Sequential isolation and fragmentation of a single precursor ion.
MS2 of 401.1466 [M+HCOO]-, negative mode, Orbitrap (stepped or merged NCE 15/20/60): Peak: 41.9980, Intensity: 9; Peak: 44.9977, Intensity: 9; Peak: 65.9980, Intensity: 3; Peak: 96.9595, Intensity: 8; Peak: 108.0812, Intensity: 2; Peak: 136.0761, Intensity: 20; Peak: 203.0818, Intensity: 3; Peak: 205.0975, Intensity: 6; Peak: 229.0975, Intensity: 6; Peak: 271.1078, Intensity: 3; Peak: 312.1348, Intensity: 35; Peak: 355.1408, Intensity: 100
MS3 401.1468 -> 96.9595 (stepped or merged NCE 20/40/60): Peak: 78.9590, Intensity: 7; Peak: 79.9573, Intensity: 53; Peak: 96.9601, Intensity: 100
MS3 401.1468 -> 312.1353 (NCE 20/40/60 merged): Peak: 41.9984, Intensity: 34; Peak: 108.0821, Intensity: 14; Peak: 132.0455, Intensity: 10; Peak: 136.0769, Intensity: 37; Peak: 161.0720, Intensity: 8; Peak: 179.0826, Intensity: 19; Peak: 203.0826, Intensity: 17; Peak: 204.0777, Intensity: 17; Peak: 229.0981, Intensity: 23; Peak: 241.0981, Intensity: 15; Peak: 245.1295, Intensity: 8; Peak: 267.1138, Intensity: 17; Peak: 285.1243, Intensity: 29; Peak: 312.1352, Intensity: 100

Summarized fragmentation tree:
C19H21N4O6- -(C2H3NO3)-> C17H18N3O3-
1. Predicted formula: C18H20N4O4
2. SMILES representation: CC(C)c1cc(C(=O)N2CC3CC2C3c2ocnc2C(N)=O)cc(=O)[nH]1
3. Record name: 5-{2-[2-hydroxy-6-(propan-2-yl)pyridine-4-carbonyl]-2-azabicyclo[2.1.1]hexan-5-yl}-1,3-oxazole-4-carboxamide
